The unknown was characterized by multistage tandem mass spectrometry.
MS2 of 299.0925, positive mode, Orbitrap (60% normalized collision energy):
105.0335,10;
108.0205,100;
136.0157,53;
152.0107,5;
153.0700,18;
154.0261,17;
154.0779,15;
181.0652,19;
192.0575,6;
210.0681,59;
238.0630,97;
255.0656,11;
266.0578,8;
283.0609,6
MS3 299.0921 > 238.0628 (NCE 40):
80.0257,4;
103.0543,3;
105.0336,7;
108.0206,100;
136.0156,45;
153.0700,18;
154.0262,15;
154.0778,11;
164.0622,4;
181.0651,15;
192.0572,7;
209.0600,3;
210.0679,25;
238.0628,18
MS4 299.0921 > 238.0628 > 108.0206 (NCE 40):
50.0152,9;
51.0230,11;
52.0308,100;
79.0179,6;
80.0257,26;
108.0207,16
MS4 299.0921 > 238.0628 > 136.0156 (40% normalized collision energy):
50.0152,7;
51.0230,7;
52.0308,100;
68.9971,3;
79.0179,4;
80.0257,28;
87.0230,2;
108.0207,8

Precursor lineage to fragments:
C17H15O5+ -(C2H5O2)-> C15H10O3+
Precursor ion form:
[M+H]+
MolecularFormula:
C17H14O5
What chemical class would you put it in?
Phenylpropanoids and polyketides > Flavonoids > O-methylated flavonoids
Title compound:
Mosloflavone
Propose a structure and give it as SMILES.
COc1cc2oc(-c3ccccc3)cc(=O)c2c(O)c1OC
